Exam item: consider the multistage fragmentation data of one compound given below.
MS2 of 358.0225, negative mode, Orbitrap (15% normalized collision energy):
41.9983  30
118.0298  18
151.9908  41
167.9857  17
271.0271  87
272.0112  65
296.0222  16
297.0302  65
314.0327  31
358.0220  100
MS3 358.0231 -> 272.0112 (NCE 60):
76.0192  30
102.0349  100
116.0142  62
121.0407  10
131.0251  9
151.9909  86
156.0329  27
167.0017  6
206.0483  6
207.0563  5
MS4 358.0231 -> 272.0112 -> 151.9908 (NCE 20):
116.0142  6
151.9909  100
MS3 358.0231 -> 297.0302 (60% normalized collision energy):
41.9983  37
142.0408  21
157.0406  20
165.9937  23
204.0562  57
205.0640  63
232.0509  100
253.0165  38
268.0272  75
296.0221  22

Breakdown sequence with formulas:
C16H9ClN3O5- -(C2H2N2O2)-> C14H7ClNO3-
C16H9ClN3O5- -(CHO3)-> C15H8ClN3O2-
{"adduct": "[M-H]-", "formula": "C16H10ClN3O5", "smiles": "O=C1NC(=O)C(c2ccccc2[N+](=O)[O-])=C1Nc1ccc(O)c(Cl)c1"}
